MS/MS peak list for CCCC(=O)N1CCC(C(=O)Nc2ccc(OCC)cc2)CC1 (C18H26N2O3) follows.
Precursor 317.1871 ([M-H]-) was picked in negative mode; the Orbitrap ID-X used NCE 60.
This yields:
above 30% of base peak: 134.024 | 5-30%: 44.998	106.029	107.037 | below 5%: 78.034	218.105
